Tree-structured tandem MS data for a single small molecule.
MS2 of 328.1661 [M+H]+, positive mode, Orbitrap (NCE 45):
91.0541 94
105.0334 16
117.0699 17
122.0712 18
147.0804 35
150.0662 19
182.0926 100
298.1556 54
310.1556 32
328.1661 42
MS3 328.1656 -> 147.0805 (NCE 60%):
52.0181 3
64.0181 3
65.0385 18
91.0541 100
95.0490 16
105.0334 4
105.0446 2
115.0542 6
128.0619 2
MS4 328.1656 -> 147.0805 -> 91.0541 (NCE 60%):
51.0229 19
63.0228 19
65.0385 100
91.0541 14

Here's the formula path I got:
C18H22N3O3+ -(C8H11N3O2)-> C10H11O+ -(C3H4O)-> C7H7+
What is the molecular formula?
C18H21N3O3
Deduced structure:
COC(=O)C1CCc2nnc(C3OCCC3c3ccccc3)n2C1
